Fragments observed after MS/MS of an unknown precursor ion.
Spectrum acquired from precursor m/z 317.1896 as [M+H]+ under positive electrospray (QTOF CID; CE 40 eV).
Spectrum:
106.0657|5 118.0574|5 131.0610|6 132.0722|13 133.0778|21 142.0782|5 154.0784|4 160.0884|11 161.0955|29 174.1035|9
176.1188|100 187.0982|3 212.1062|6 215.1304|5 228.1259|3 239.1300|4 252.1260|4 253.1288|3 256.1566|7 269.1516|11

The [M+H]+ assignment implies a neutral mass of 317.1896 - 1.0073 = 316.1823 Da.
Q: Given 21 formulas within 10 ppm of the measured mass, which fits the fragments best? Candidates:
C13H22F2N6O 0.0 ppm, 79%
C16H21FN6 +3.6 ppm, 82%
C8H25FN8O2S +5.7 ppm, 66%
C13H25FN6S -7.0 ppm, 61%
C11H24N8OS +9.3 ppm, 58%
Top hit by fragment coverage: C16H21FN6 [+3.6 ppm, RDBE 9]
Major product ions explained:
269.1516 C14H17N6+, loss of C2H5F
256.1566 C14H18N5+, loss of C2H4FN
239.1300 C14H15N4+, loss of C2H7FN2
176.1188 C10H14N3+, loss of C6H8FN3
174.1035 C10H12N3+, loss of C6H10FN3
160.0884 C9H10N3+, loss of C7H12FN3
142.0782 C6H9FN3+, loss of C10H13N3
133.0778 C8H9N2+, loss of C8H13FN4
131.0610 C8H7N2+, loss of C8H15FN4
Cleavage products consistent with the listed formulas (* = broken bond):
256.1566 *c1ccc(C2CCCN2c2nc(C)nc(C)c2*)nn1
174.1035 *c1c(C)nc(C)nc1N1CCCC1*
160.0884 *CCC(*)c1ccc(N(C)C)nn1
142.0782 *N(*)c1nc(C)nc(C)c1F
The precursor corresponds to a C16H21FN6 species with structure Cc1nc(C)c(F)c(N2CCCC2c2ccc(N(C)C)nn2)n1.
